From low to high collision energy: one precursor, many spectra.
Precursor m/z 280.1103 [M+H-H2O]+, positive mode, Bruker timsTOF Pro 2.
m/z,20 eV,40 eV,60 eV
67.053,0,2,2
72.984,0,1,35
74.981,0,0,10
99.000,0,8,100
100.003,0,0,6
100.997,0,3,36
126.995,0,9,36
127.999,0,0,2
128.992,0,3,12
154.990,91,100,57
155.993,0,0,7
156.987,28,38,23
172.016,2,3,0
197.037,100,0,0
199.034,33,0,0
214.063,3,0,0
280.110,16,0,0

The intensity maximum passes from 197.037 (C10H10ClO2+) at low energy to 99.000 (C5H4Cl+) at high energy.
{"fragments": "197.037 C10H10ClO2+; 154.990 C7H4ClO2+; 126.995 C6H4ClO+; 99.000 C5H4Cl+", "formula": "C15H20ClNO3", "smiles": "CC(C)Oc1ccc(C(=O)NC2CC(C)(O)C2)c(Cl)c1", "name": "2-chloro-4-(propan-2-yloxy)-N-[(1r,3s)-3-hydroxy-3-methylcyclobutyl]benzamide"}
